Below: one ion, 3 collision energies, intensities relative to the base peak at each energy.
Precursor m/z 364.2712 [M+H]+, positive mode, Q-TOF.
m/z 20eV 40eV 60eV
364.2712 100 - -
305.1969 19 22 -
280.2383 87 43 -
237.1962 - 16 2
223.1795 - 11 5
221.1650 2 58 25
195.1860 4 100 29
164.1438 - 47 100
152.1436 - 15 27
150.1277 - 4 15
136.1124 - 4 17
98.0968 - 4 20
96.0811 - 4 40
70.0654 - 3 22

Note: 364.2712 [C19H34N5O2+] is the top peak at low CE, replaced by 164.1438 [C11H18N+] once the energy is high.
- Empirical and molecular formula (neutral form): C19H33N5O2
- Which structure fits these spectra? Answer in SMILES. Cc1noc(CN2CCC(C3CCCCCN3C(=O)NC(C)C)CC2)n1
- Which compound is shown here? 2-{1-[(3-methyl-1,2,4-oxadiazol-5-yl)methyl]piperidin-4-yl}-N-(propan-2-yl)azepane-1-carboxamide
